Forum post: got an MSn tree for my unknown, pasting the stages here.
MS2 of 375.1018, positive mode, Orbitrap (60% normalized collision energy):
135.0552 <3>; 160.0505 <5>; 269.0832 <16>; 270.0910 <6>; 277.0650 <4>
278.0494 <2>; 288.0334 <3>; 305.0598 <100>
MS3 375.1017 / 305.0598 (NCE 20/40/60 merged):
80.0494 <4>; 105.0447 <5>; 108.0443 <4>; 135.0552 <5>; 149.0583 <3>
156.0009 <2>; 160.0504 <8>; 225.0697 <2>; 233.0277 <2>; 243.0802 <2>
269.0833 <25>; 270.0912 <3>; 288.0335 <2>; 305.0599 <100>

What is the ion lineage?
C18H17ClFN4O2+, minus C4H6O gives C14H11ClFN4O+
adduct	[M+H]+
formula	C18H16ClFN4O2
smiles	Nc1cc2c(Nc3ccc(F)c(Cl)c3)ncnc2cc1OC1CCOC1
